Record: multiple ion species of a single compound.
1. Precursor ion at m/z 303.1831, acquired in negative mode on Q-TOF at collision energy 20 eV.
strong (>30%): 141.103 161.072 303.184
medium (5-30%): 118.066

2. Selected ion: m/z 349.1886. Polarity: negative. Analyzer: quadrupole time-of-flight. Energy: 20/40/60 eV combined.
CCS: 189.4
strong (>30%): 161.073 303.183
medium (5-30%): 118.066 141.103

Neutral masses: 304.1904 from 303.1831 as [M-H]-, 304.1904 from 349.1886 as [M+HCOO]-.
1. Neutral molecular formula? C16H24N4O2
2. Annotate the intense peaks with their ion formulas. from the [M+HCOO]- precursor, 303.183 C16H23N4O2-, 161.073 C9H9N2O-, 141.103 C7H13N2O-, 118.066 C8H8N-
3. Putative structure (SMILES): CC(NC(=O)NC1CCCCC1)c1ccc(NC(N)=O)cc1
4. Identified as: 1-{1-[4-(carbamoylamino)phenyl]ethyl}-3-cyclohexylurea
